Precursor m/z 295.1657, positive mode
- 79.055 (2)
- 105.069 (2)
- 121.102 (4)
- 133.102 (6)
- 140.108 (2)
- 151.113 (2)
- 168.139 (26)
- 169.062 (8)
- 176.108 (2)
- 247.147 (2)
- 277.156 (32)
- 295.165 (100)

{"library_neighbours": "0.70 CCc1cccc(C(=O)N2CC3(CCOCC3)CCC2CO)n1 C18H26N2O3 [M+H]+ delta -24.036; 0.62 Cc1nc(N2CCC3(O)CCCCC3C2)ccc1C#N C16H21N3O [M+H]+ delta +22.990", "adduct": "[M+H]+", "formula": "C15H22N2O4", "fragments": "277.156 C15H21N2O3+; 169.062 C7H9N2O3+; 168.139 C10H18NO+", "neutral_losses": "H2O (water) to 277.156", "smiles": "Cc1conc1C(=O)N1CC2(CCOCC2)CCC1CO", "instrument": "Bruker timsTOF Pro 2", "collision_energy": "20 eV", "ccs": "165.8"}
